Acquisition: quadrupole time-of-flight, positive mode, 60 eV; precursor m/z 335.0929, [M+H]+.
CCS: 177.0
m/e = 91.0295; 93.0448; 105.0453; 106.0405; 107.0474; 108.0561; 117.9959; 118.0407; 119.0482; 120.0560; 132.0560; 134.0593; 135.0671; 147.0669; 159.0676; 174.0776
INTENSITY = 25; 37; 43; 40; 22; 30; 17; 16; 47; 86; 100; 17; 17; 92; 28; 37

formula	C13H14N6O3S
fragments	174.0776 C8H8N5+; 159.0676 C8H7N4+; 147.0669 C7H7N4+; 117.9959 C3H4NO2S+
smiles	Cc1noc(C)c1S(=O)(=O)Nc1nccc(-c2cnn(C)c2)n1
